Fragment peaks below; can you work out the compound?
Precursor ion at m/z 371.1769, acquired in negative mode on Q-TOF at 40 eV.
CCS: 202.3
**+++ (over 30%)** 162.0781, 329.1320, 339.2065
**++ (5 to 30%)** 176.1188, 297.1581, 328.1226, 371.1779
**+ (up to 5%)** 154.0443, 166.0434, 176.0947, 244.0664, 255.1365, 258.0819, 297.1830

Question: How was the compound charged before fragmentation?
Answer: [M-H]-
Question: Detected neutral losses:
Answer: C3H6 (propene) to 329.1320
Question: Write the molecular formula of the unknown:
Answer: C17H24N8S
Question: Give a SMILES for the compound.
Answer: Cc1nc(Sc2nnc(C3CCNCC3)n2C(C)C)c2cnn(C)c2n1
